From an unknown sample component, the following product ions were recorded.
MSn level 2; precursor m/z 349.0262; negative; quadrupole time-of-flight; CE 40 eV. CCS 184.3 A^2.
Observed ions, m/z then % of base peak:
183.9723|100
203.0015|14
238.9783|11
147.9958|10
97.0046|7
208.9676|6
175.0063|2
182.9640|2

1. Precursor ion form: [M-H]-
2. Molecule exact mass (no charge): 350.0337
3. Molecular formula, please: C15H12Cl2N4O2
4. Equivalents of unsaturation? 11
5. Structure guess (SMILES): Clc1ccc2[nH]c(C(=O)NCc3nc(C4CC4)no3)c(Cl)c2c1
